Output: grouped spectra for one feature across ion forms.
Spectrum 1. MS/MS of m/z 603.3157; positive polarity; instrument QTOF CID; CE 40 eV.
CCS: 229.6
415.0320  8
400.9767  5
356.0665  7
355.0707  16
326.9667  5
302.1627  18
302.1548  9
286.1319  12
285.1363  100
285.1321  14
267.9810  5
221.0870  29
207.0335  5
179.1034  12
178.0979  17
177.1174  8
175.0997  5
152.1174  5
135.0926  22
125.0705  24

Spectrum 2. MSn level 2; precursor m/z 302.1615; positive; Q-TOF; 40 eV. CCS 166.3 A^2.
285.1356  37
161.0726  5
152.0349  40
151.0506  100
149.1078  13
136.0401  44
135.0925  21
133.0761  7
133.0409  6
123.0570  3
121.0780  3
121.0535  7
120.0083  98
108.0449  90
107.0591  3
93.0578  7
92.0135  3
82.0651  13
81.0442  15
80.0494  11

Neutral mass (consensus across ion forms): 301.1542 from 603.3157 as [2M+H]+; 301.1542 from 302.1615 as [M+H]+
Assigned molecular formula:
C15H19N5O2
Label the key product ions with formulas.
from the [M+H]+ precursor, 285.1356 C15H17N4O2+, 151.0506 C7H7N2O2+, 136.0401 C7H6NO2+, 120.0083 C6H2NO2+, 108.0449 C6H6NO+
Structure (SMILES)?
Cn1cc(C(N)=O)cc1C(=O)N1CCCCC1c1cc[nH]n1
